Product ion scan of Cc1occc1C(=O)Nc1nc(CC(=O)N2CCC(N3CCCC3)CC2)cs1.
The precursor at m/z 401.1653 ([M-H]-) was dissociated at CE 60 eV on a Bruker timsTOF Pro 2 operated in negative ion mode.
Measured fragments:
mz,intensity,formula
97.9951,90,C3H2N2S-
107.0150,21,C6H3O2-
107.0251,34,
111.0014,45,C4H3N2S-
121.0405,87,
137.9906,27,C5H2N2OS-
138.9970,215,C5H3N2OS-
149.0354,999,
187.0518,32,
188.0573,61,
219.0208,25,
219.0248,57,
Collision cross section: 196.9
